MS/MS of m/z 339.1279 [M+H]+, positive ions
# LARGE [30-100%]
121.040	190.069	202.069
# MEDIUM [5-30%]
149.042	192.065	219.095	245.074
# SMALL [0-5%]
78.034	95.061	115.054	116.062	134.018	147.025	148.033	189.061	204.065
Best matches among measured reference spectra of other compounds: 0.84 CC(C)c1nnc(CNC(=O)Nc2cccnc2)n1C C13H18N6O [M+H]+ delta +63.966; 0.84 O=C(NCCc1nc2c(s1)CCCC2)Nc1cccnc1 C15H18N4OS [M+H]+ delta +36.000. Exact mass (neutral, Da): 338.1201. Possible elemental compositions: C18H18N4OS (+1.5 ppm), C15H16F6N2 (-3.4 ppm), C16H23N2O2PS (-3.4 ppm); 72 CHNOPSFCl formulas within 10 ppm. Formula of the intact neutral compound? C18H18N4OS. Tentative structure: Cc1sc(CCNC(=O)Nc2cccnc2)nc1-c1ccccc1. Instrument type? Bruker timsTOF Pro 2. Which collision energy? 40 eV. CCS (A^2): 181.8.
